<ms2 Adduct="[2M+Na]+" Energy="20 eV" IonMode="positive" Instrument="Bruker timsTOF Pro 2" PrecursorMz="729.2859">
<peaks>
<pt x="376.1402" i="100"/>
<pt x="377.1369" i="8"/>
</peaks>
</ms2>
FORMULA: C18H19N5O3
